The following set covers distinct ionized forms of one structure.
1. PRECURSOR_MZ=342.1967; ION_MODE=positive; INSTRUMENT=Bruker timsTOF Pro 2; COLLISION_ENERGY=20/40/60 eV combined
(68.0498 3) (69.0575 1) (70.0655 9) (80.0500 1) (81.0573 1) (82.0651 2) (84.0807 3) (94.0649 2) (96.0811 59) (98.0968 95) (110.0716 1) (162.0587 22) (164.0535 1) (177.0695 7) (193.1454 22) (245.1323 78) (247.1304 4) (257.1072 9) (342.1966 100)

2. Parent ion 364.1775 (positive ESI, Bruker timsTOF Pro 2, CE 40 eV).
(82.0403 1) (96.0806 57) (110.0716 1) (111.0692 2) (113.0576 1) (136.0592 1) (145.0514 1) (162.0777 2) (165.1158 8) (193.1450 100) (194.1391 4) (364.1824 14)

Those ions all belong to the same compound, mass 341.1894 from 342.1967 as [M+H]+, 341.1883 from 364.1775 as [M+Na]+.
Q: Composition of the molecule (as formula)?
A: C15H27N5O2S
Q: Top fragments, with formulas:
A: from the [M+Na]+ precursor, 193.1450 C10H17N4+, 96.0806 C6H10N+
Q: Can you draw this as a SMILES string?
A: CCn1ncnc1CN1CCCC(S(=O)(=O)NC2CCCC2)C1
Q: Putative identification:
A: N-cyclopentyl-1-[(1-ethyl-1H-1,2,4-triazol-5-yl)methyl]piperidine-3-sulfonamide
